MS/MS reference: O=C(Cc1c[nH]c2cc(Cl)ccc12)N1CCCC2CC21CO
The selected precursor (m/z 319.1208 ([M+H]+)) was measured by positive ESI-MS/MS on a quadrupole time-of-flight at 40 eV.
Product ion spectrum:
m/z=110.097, I=100
m/z=164.026, I=96
m/z=128.107, I=24
m/z=82.065, I=6
m/z=98.097, I=6
m/z=128.050, I=4
m/z=95.074, I=2
